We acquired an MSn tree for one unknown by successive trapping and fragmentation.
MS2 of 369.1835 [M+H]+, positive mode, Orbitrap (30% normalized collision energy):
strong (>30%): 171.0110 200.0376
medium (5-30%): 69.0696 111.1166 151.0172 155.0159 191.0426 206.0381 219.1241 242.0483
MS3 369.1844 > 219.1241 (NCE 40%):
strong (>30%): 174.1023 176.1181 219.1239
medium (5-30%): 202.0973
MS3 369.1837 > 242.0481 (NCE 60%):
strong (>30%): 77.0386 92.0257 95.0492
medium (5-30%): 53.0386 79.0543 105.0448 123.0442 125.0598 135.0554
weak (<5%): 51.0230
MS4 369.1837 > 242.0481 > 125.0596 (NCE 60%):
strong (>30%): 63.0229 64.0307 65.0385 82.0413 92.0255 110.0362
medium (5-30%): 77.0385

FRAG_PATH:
C18H29N2O4S+ -(C8H17N)-> C10H12NO4S+
{"formula": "C18H28N2O4S", "smiles": "COc1ccc(S(=O)(=O)NCCC(=O)NC2CCCCCCC2)cc1"}
